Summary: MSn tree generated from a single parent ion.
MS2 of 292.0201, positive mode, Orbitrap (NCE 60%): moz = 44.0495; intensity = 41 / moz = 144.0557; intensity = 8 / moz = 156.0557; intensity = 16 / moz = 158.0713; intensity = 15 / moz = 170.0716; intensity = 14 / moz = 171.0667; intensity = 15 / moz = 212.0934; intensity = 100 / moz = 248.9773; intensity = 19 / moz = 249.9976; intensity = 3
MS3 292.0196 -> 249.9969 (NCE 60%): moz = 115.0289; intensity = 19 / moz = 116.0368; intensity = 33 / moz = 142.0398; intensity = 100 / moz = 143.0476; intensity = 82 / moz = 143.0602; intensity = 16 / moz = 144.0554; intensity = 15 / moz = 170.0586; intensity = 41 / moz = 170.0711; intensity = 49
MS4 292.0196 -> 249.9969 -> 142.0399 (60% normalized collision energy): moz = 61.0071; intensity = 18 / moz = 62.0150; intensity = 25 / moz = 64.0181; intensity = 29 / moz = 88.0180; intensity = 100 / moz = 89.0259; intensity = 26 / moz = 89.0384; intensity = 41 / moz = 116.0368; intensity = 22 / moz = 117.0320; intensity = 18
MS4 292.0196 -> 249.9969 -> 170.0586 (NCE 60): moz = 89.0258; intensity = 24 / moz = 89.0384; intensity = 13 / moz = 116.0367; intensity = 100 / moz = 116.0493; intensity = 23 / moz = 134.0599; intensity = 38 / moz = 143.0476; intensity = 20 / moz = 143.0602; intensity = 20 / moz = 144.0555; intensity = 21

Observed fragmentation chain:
C11H11BrN5+ -(CH2N2)-> C10H9BrN3+ -(C2H5Br)-> C8H4N3+
ADDUCT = [M+H]+
FORMULA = C11H10BrN5
SMILES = Brc1c(NC2=NCCN2)ccc2nccnc12
NAME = brimonidine
